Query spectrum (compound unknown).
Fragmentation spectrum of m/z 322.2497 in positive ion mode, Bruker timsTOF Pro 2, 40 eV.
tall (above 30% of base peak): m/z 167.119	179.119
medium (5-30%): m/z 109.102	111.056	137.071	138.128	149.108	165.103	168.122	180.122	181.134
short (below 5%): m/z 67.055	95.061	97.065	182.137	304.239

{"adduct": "[M+H]+", "formula": "C18H31N3O2", "smiles": "Cn1ccnc1C1OCCCC1CNCC1(O)CCCCCC1"}
